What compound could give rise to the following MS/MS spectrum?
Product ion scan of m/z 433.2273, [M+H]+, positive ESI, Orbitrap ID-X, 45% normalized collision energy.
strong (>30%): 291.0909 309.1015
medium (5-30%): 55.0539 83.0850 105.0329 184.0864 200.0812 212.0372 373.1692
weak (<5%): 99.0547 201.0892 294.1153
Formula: C22H32N4O3S
Groups: amide, sulfonamide, benzene ring, pyrazole
Smiles: CCN(C1CCCCC1)S(=O)(=O)c1ccc(C(=O)Nc2cc(C)nn2C(C)C)cc1
